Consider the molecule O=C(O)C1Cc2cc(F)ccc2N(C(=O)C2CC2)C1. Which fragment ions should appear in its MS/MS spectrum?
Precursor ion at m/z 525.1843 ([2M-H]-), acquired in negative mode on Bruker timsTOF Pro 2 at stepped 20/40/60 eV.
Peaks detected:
# Low abundance
184.0566 [C12H7FN-]	150.0719 [C9H9FN-]	134.0404 [C8H5FN-]
# Less abundant
200.0872 [C13H11FN-]	134.0382
# Abundant
262.0883 [C14H13FNO3-]
CCS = 222.2
